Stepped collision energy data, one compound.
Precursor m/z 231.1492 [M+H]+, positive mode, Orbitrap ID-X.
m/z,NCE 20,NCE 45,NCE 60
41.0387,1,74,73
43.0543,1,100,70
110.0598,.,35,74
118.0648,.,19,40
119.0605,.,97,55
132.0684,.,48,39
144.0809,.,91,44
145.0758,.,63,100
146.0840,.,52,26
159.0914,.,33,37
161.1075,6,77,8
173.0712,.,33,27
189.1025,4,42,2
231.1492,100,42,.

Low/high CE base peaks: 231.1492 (C14H19N2O+) / 145.0758 (C9H9N2+).
Fragments: 189.1025 C11H13N2O+, 173.0712 C10H9N2O+, 161.1075 C10H13N2+, 159.0914 C10H11N2+, 146.0840 C9H10N2+, 145.0758 C9H9N2+, 144.0809 C10H10N+, 119.0605 C7H7N2+
Formula: C14H18N2O
Smiles: C(=O)(c1c(C(C)C)nn2ccccc12)C(C)C
Name: ibudilast
